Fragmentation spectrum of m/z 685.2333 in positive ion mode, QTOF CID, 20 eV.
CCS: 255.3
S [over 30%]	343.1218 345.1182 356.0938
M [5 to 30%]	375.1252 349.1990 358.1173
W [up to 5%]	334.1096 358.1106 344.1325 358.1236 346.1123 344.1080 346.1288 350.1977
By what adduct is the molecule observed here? [2M+H]+. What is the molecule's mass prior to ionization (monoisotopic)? 342.1135. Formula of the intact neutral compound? C19H19ClN2O2.
